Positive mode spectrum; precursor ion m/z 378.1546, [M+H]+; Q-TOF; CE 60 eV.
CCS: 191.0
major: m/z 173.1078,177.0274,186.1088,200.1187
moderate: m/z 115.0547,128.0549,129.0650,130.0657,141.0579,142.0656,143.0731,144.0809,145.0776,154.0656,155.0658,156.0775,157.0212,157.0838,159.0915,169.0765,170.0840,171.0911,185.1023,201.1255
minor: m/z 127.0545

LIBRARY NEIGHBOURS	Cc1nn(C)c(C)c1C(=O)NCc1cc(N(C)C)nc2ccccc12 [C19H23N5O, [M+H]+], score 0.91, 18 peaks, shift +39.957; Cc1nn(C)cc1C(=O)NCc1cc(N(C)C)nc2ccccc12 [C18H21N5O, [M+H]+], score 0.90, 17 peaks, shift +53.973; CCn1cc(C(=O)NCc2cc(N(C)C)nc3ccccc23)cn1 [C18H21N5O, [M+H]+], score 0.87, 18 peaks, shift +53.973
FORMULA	C18H18F3N5O
SMILES	CN(C)c1cc(CNC(=O)c2cnn(CC(F)(F)F)c2)c2ccccc2n1
